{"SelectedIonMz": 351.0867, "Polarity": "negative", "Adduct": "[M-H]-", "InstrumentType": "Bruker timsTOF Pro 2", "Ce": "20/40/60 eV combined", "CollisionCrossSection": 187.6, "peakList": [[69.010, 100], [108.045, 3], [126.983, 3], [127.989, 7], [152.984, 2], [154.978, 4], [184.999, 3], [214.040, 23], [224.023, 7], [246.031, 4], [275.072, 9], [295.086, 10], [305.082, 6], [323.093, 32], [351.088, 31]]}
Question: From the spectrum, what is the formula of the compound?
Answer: C15H17ClN4O4
Question: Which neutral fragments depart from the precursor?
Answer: CO (carbon monoxide) to 323.093
Question: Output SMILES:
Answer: CCOc1ncc(C(=O)NC2(c3ncon3)CCOCC2)cc1Cl
